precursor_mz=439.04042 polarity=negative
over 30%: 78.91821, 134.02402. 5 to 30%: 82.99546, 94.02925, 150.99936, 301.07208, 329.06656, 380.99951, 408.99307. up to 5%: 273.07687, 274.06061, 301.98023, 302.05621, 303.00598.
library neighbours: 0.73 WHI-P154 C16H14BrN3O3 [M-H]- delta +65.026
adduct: [M-H]-
formula: C20H17BrN4O3
smiles: c1(-c2nc3cnc(Br)cn3c2Nc2ccc(OC)c(OC)c2)ccccc1O
instrument: Orbitrap ID-X
collision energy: 60% (normalized)
